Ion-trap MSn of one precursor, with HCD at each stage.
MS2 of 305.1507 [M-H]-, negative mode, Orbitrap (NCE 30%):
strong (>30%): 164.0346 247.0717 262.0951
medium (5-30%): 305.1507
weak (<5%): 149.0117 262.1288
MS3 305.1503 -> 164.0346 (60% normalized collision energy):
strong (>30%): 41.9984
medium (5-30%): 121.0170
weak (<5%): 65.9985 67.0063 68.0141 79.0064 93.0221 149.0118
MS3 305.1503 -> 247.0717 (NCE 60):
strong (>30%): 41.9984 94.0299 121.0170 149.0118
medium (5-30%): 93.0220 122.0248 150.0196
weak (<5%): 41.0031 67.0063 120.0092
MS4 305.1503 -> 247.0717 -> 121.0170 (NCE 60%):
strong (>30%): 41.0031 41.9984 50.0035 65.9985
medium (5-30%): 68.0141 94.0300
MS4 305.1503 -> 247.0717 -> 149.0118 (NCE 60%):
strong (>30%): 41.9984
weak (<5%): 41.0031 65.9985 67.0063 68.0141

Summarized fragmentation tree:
C16H21N2O4- -(C8H15NO)-> C8H6NO3-
C16H21N2O4- -(C4H10)-> C12H11N2O4-
1. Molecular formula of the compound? C16H22N2O4
2. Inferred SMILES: COc1cc(NC(=O)C2CCCC(=O)N2)ccc1OC(C)C
